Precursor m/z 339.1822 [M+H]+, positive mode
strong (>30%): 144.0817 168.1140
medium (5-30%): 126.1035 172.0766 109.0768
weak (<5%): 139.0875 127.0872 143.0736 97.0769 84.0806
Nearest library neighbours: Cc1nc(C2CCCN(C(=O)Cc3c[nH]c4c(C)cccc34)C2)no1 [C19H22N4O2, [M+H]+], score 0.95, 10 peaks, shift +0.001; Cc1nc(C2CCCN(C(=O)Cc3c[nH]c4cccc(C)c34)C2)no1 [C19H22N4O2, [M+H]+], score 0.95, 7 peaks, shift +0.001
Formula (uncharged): C19H22N4O2
Assign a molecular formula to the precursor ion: C19H23N4O2+
Fragment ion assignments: 168.1140 C8H14N3O+, 144.0817 C10H10N+, 126.1035 C6H12N3+
Which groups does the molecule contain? amide; benzene ring; indole; piperidine
What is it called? 1-[3-(5-methyl-1,2,4-oxadiazol-3-yl)piperidin-1-yl]-2-(6-methyl-1H-indol-3-yl)ethan-1-one
Canonical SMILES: Cc1ccc2c(CC(=O)N3CCCC(c4noc(C)n4)C3)c[nH]c2c1
Instrument: Bruker timsTOF Pro 2
Collision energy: 40 eV
CCS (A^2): 181.7
